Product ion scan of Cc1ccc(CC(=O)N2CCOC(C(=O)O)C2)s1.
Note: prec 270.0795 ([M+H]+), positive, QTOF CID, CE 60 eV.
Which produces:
strong (>30%): 111.0265 [C6H7S+]
medium (5-30%): 67.0549 77.0392 78.0464 86.0604 [C4H8NO+]
weak (<5%): 70.9956 85.0107 [C4H5S+]
